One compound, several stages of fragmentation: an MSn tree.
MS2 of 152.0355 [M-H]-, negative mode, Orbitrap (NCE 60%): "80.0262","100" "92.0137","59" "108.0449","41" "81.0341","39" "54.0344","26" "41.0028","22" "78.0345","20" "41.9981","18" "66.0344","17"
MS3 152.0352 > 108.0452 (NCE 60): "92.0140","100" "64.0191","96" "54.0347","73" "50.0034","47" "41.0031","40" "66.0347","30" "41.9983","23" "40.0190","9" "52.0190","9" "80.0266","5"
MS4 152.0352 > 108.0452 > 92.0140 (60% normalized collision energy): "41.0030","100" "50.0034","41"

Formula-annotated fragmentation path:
C7H6NO3- -(CO2)-> C6H6NO- -(CH4)-> C5H2NO-
1. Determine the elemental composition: C7H7NO3
2. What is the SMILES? Cn1c(C(=O)O)cccc1=O
3. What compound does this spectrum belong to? 1-Methyl-6-oxo-1,6-dihydropyridine-2-carboxylic acid
